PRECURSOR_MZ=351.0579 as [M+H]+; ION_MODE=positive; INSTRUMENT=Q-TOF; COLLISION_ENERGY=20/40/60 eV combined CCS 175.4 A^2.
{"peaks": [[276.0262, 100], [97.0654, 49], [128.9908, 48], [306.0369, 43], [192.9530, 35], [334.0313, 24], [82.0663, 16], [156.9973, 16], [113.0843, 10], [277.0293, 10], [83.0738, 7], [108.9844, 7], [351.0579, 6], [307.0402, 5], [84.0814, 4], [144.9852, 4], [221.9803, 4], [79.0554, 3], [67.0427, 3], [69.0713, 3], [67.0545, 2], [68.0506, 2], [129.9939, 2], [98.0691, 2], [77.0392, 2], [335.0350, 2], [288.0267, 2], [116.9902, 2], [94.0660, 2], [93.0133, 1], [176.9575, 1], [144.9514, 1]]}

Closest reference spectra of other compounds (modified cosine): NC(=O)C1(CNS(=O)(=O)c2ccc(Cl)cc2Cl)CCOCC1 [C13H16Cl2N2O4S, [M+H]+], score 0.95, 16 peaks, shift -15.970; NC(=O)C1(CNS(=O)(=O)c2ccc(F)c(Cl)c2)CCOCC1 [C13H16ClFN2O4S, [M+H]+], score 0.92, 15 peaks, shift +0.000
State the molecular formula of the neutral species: C13H16ClFN2O4S
Assign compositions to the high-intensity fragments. 276.0262 C11H12ClFNO2S+; 128.9908 C6H3ClF+; 97.0654 C6H9O+
Which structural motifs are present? amide; sulfonamide; benzene ring; aryl fluoride; aryl chloride
Inferred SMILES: NC(=O)C1(CNS(=O)(=O)c2cc(Cl)ccc2F)CCOCC1
